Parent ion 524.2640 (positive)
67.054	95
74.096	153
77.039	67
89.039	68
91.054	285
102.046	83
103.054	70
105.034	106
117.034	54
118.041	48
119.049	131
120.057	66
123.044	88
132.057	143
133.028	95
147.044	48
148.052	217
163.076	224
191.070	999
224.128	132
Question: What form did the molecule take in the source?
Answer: [M+H]+
Question: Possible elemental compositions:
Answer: C30H37NO7 (-0.5 ppm), C22H41N3O9S (+0.7 ppm), C27H37N7S2 (+2.9 ppm), C20H35F6N5O4 (-5.0 ppm); 119 CHNOPSFCl formulas within 5 ppm
Question: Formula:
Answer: C30H37NO7
Question: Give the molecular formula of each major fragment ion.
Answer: 191.070 C11H11O3+; 163.076 C10H11O2+; 91.054 C7H7+
Question: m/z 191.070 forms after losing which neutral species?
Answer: C19H27NO4
Question: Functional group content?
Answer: amide; ketone; methoxy; benzene ring
Question: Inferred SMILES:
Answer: CCN(CC)C(=O)CC(C)(C(=O)C=Cc1ccc(OC)c(OC)c1)C(=O)C=Cc1ccc(OC)c(OC)c1
Question: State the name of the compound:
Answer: TML-6
Question: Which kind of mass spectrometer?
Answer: Orbitrap ID-X, MSn scans merged into one pseudo-MS2
Question: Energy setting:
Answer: merged NCE 15/20/40/60
